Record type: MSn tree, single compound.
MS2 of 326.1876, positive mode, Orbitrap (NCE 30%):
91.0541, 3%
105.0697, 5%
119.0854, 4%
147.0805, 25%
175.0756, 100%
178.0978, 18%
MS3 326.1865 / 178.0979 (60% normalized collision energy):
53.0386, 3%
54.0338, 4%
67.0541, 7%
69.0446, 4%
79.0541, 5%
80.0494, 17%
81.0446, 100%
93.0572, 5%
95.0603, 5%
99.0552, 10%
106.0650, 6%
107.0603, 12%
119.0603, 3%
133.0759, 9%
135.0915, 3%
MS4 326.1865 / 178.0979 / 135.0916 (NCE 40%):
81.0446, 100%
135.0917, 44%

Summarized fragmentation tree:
C19H24N3O2+, minus C10H12O gives C9H12N3O+, minus CHNO gives C8H11N2+
- By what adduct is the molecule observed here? [M+H]+
- Molecular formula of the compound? C19H23N3O2
- Structure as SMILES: O=C(c1cc(C2CC2)oc1C1CC1)N1CCCC(c2ccn[nH]2)C1
